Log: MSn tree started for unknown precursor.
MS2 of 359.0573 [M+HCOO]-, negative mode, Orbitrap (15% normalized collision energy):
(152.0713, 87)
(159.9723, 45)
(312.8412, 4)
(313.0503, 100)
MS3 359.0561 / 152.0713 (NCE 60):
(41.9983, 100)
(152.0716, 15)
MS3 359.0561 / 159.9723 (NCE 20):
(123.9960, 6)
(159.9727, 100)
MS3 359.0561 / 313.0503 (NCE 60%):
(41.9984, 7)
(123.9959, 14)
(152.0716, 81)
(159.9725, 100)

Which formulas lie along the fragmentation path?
C15H17Cl2N2O4-, minus C7H7Cl2NO2 gives C8H10NO2-
C15H17Cl2N2O4-, minus C9H13NO4 gives C6H4Cl2N-
C15H17Cl2N2O4-, minus CH2O2 gives C14H15Cl2N2O2-
{"formula": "C14H16Cl2N2O2", "smiles": "NC(=O)C1CCCCC1C(=O)Nc1ccc(Cl)c(Cl)c1", "name": "Lu AF21934"}
